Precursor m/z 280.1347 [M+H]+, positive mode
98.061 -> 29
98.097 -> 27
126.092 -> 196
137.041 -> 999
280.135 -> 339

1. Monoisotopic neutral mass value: 279.1271
2. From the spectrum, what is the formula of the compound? C15H18FNO3
3. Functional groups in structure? ester, lactam, benzene ring, aryl fluoride
4. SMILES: CCN1CC(COC(=O)c2cc(C)cc(F)c2)CC1=O
5. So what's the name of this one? (1-ethyl-5-oxopyrrolidin-3-yl)methyl 3-fluoro-5-methylbenzoate
6. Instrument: Bruker timsTOF Pro 2
7. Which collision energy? 20 eV
8. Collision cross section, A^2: 165.0
